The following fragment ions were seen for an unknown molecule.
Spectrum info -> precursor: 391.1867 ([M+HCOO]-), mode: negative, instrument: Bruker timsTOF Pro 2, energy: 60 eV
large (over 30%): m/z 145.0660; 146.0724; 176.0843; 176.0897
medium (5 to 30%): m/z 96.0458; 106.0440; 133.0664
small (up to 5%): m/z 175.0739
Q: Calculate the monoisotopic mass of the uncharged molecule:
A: 346.1893
Q: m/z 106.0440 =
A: C7H6O-
Q: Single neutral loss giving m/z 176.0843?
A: C9H15N2O4
Q: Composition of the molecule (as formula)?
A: C19H26N2O4
Q: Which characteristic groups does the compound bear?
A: amide, lactam, methoxy, benzene ring
Q: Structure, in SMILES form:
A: COc1ccc(C2(CNC(=O)C3CCC(=O)NC3)CCOCC2)cc1
